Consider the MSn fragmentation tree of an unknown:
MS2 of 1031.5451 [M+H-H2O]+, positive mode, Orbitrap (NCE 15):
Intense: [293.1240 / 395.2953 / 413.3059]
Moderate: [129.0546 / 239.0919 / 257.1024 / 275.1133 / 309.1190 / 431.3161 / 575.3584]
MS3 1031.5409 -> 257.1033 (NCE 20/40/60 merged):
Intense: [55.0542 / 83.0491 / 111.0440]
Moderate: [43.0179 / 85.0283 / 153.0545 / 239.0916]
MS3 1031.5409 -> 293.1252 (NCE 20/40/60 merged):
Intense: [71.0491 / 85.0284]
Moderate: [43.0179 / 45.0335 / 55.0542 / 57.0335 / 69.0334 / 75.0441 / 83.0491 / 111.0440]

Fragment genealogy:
C51H83O21+ -(C39H62O13)-> C12H21O8+
1. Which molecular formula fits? C51H84O22
2. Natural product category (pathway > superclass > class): Terpenoids > Steroids
3. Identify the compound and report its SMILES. COC1(CCC(C)COC2OC(CO)C(O)C(O)C2O)OC2CC3C4CC=C5CC(OC6OC(CO)C(OC7OC(CO)C(O)C7O)C(OC7OC(C)C(O)C(O)C7O)C6O)CCC5(C)C4CCC3(C)C2C1C
4. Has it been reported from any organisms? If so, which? Paris polyphylla
